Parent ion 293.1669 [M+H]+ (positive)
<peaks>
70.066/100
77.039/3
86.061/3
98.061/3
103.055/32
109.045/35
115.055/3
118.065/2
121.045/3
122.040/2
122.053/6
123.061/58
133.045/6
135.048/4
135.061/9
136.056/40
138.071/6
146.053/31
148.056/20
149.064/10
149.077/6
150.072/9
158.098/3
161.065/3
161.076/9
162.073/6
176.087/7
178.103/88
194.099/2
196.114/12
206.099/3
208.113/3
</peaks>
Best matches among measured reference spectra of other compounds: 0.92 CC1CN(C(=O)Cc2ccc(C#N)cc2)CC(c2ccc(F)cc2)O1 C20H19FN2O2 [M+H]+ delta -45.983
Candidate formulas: C13H22F2N2O3 (-0.8 ppm), C18H25ClO (+0.8 ppm), C14H26FO3P (-2.5 ppm), C16H21FN2O2 (+3.1 ppm), C11H19F3N6 (-9.3 ppm); 15 CHNOPSFCl formulas within 10 ppm
Molecular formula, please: C16H21FN2O2
Precursor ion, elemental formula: C16H22FN2O2+
Q: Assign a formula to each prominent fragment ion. 178.103 C11H13FN+, 148.056 C9H7FN+, 146.053 C10H7F+, 136.056 C8H7FN+, 123.061 C8H8F+, 109.045 C7H6F+, 103.055 C8H7+, 70.066 C4H8N+
Molecular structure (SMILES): CC1CN(C(=O)CNC2CC2)CC(c2ccc(F)cc2)O1
Proposed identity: 2-(cyclopropylamino)-1-[2-(4-fluorophenyl)-6-methylmorpholin-4-yl]ethan-1-one
Instrument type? Bruker timsTOF Pro 2
Which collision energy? 40 eV
CCS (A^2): 176.4
